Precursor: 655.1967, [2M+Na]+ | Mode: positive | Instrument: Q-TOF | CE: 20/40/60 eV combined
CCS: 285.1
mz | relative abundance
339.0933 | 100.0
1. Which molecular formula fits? C14H15F3N2O3
